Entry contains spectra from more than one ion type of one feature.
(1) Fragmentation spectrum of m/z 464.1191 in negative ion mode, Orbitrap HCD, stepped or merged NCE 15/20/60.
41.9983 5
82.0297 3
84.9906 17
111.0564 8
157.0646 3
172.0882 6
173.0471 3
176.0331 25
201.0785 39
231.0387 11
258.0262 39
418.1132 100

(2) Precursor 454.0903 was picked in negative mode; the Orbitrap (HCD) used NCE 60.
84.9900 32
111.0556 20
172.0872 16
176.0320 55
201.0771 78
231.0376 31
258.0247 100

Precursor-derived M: 419.1209 from 464.1191 as [M+HCOO]-; 419.1209 from 454.0903 as [M+Cl]-.
FORMULA: C19H16F3N5O3
FRAGMENTS: from the [M+Cl]- precursor, 84.9900 CF3O-
SMILES: O=C(Cn1nc(-c2cccnc2)n(C2CC2)c1=O)Nc1ccc(OC(F)(F)F)cc1
